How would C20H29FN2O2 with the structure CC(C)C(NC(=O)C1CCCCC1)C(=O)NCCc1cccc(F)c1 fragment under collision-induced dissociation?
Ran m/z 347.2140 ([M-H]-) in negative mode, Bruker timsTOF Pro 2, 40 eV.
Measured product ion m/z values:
- INTENSE (30-100%): 109.0465 [C7H6F-], 225.1617 [C12H21N2O2-], 115.0878 [C5H11N2O-]
- MODERATE (5-30%): 237.1396 [C16H17N2-], 207.1471
- FAINT (0-5%): 207.1520, 164.0935
